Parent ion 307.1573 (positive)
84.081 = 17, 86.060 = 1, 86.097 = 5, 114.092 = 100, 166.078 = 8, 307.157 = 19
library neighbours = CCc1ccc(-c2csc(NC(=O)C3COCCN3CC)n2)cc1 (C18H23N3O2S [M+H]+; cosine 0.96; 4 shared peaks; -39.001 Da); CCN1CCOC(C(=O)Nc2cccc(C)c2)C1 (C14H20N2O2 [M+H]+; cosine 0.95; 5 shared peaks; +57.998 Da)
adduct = [M+H]+
neutral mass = 306.1492
formula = C15H19FN4O2
precursor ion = C15H20FN4O2+
fragments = 166.078 C8H9FN3+, 114.092 C6H12NO+, 86.097 C5H12N+, 84.081 C5H10N+
smiles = CCN1CCOCC1C(=O)Nc1nc2cc(F)ccc2n1C
instrument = Bruker timsTOF Pro 2
collision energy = stepped 20/40/60 eV
ccs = 171.9
